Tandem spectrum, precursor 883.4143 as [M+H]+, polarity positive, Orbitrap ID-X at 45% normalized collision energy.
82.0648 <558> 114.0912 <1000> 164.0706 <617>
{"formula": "C49H54N8O8", "fragments": "164.0706 C9H10NO2+, 114.0912 C6H12NO+, 82.0648 C5H8N+", "rdbe": "27", "smiles": "COCC1CC(c2ncc(-c3ccc4c(c3)COc3cc5c(ccc6[nH]c(C7CCC(C)N7C(=O)C(NC(=O)OC)C(C)C)nc65)cc3-4)[nH]2)N(C(=O)C(NC(=O)OC)c2ccccc2)C1", "name": "Velpatasvir"}
